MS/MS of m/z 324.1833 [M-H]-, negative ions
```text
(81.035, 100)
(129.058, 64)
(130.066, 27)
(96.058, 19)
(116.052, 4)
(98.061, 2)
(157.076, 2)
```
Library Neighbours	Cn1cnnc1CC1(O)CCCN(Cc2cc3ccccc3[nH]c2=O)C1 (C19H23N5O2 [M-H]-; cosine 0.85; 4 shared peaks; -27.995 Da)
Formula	C18H23N5O
Fragments	130.066 C9H8N-; 129.058 C9H7N-; 116.052 C8H6N-; 96.058 C4H6N3-; 81.035 C5H5O-
Name	1-[(1H-indol-4-yl)methyl]-3-[(4-methyl-4H-1,2,4-triazol-3-yl)methyl]piperidin-3-ol
Smiles	Cn1cnnc1CC1(O)CCCN(Cc2cccc3[nH]ccc23)C1
Instrument	Bruker timsTOF Pro 2
Collision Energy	60 eV
Ccs	172.0
